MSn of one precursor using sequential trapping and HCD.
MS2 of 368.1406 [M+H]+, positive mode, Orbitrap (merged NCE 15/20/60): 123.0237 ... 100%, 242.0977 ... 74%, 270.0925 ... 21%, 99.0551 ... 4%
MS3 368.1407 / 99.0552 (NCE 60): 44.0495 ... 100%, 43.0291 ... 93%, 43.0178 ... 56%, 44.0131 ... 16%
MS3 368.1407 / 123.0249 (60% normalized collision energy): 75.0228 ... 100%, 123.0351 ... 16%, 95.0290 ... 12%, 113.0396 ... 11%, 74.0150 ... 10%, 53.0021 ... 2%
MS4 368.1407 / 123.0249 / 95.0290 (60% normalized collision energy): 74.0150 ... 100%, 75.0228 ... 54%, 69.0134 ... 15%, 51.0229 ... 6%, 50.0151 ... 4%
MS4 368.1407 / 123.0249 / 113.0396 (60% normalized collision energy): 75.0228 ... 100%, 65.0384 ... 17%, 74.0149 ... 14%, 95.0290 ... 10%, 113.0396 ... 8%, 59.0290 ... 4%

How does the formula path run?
C20H19FN3O3+, minus C16H12FNO2 gives C4H7N2O+
C20H19FN3O3+, minus C13H15N3O2 gives C7H4FO+, minus CO gives C6H4F+
{"formula": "C20H18FN3O3", "smiles": "Cc1cc(NC(=O)C(Cc2ccccc2)NC(=O)c2ccccc2F)no1"}
